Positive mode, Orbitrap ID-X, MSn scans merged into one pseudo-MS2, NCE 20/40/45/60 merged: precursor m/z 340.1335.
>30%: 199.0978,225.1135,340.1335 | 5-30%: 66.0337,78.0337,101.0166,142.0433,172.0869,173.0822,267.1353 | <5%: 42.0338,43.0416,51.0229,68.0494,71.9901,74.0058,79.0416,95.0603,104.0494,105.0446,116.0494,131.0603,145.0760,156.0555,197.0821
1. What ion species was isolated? [M+H]+
2. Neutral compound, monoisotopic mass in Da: 339.1266
3. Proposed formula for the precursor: C16H18N7S+
4. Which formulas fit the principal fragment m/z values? 225.1135 C13H13N4+; 199.0978 C11H11N4+; 142.0433 C5H8N3S+; 78.0337 C5H4N+; 66.0337 C4H4N+
5. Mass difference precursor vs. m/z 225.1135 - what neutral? C3H5N3S
6. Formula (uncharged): C16H17N7S
7. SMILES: Cc1nsc(N2CCN(c3ccc(-c4cccnc4)nn3)CC2)n1
